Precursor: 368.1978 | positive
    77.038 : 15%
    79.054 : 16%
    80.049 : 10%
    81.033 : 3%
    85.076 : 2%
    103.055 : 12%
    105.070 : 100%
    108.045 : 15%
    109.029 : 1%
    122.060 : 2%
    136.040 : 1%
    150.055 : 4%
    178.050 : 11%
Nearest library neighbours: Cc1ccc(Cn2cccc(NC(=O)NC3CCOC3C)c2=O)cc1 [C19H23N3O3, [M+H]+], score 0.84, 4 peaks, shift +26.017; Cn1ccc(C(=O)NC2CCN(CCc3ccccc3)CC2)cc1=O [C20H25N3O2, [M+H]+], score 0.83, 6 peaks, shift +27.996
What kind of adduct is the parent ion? [M+H]+
Neutral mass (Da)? 367.1896
Candidate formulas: C18H26FN3O4 (-0.6 ppm), C21H25N3O3 (+2.5 ppm), C11H23F2N9O3 (+3.6 ppm), C17H31ClFNO4 (-5.6 ppm), C11H29N9OS2 (-8.5 ppm); 47 CHNOPSFCl formulas within 10 ppm
So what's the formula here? C21H25N3O3
Identify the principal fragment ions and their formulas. 178.050 C9H8NO3+; 150.055 C8H8NO2+; 108.045 C6H6NO+; 105.070 C8H9+; 103.055 C8H7+; 80.049 C5H6N+; 79.054 C6H7+; 77.038 C6H5+
Moieties: amide; phenol; tertiary amine; benzene ring; piperazine
Proposed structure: CC(=O)Nc1ccc(O)c(C(=O)N2CCN(Cc3cccc(C)c3)CC2)c1
Instrument: Bruker timsTOF Pro 2
Collision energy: 60 eV
Collision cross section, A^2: 194.7
